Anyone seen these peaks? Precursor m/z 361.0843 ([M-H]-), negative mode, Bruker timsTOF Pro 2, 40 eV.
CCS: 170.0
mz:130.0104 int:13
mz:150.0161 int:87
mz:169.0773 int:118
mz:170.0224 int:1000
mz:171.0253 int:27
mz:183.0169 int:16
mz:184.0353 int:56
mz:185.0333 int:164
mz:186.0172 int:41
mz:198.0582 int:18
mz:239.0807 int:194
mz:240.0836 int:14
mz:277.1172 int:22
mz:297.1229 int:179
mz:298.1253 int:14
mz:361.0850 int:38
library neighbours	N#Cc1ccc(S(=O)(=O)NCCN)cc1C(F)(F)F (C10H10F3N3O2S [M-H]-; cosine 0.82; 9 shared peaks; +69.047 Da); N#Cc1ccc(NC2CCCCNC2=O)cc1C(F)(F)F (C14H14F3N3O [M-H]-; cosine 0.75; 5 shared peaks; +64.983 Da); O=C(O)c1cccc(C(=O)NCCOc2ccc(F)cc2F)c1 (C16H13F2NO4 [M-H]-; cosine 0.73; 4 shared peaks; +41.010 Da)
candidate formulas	C16H21F2O3PS (-0.4 ppm), C15H17F3N2O3S (+1.0 ppm), C14H22ClF3O3S (-4.0 ppm); 127 CHNOPSFCl formulas within 10 ppm
formula	C15H17F3N2O3S
precursor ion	C15H16F3N2O3S-
groups	nitrile; sulfonamide; benzene ring; trifluoromethyl
name	3-cyano-N-(4-ethyloxan-4-yl)-4-(trifluoromethyl)benzene-1-sulfonamide
smiles	CCC1(NS(=O)(=O)c2ccc(C(F)(F)F)c(C#N)c2)CCOCC1
